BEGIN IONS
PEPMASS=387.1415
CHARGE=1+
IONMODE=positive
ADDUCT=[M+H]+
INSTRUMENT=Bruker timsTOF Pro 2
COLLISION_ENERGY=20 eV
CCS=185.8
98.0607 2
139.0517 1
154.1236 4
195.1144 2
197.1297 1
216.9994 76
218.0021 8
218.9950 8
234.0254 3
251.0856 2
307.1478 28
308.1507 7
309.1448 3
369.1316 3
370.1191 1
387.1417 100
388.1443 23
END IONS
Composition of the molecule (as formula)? C17H26N2O4S2. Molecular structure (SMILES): Cc1sc(C(=O)NC2CCC(=O)NC2C(C)(C)C)cc1CS(C)(=O)=O.
